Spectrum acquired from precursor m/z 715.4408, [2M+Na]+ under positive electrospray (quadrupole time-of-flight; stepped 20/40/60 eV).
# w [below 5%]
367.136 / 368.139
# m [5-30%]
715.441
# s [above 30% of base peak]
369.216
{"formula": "C20H30N2O3"}
